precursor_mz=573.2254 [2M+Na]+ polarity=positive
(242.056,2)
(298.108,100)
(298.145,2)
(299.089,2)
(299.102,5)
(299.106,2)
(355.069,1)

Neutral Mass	275.1182
Formula	C13H14FN5O
Precursor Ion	C26H28F2N10NaO2+
Rdbe	9
Instrument	Bruker timsTOF Pro 2
Collision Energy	40 eV
Ccs	226.3
